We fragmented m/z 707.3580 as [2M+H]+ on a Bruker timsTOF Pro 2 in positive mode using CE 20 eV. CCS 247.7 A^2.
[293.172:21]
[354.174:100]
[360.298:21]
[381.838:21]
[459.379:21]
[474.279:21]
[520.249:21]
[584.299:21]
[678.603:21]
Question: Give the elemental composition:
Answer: C20H23N3O3
